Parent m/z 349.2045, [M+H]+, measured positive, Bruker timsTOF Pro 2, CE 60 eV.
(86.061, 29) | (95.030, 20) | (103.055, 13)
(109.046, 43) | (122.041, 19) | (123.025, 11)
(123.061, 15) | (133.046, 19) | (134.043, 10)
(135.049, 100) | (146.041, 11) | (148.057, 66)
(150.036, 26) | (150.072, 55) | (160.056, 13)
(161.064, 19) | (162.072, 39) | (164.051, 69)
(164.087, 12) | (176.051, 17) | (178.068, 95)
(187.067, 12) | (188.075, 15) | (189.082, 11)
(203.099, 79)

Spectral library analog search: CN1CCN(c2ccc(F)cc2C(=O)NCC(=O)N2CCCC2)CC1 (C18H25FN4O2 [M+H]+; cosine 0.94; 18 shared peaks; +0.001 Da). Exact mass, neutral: 348.1962. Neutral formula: C18H25FN4O2. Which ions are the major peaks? 203.099 C12H12FN2+, 178.068 C10H9FNO+, 135.049 C8H6FN+. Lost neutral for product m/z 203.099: C6H14N2O2. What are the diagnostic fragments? 109.046 = fluorobenzyl. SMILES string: CCN1CCC(NC(=O)c2cc(F)ccc2N2CCN(C)CC2)C1=O.
